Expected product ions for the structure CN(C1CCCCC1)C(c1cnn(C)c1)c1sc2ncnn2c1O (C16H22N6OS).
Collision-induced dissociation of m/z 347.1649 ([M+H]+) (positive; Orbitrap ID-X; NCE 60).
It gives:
55.054 9
83.085 14
114.127 11
135.066 34
137.017 24
144.080 9
145.051 14
152.027 20
163.061 12
179.038 100
206.049 92
234.044 19
